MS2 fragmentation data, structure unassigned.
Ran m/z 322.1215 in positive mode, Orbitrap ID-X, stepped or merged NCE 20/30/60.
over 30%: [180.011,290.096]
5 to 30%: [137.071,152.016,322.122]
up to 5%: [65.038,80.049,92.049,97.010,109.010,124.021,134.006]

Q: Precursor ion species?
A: [M+H]+
Q: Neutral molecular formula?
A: C15H19N3O3S
Q: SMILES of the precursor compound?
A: COC(=O)c1c(NC(=O)c2c(C)nn(C)c2C)sc(C)c1C
